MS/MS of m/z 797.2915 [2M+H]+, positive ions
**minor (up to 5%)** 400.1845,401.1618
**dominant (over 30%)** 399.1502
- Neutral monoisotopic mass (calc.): 398.1413
- State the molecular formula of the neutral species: C20H22N4O3S
- Precursor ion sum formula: C40H45N8O6S2+
- Which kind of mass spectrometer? Bruker timsTOF Pro 2
- Energy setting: 20 eV
- Collision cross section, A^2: 221.4
